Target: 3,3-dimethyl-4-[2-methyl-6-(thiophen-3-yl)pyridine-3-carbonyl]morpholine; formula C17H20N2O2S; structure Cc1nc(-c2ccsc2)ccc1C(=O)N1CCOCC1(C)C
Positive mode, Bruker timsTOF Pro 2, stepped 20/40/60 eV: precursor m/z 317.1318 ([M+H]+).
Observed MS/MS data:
317.133: 100 [C17H21N2O2S+], 202.033: 70 [C11H8NOS+], 174.038: 58 [C10H8NS+], 147.027: 23, 173.030: 13 [C10H7NS+], 204.041: 9, 130.066: 6, 261.069: 6 [C13H13N2O2S+], 189.060: 4, 140.050: 3, 141.057: 3, 103.054: 2
CCS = 179.7
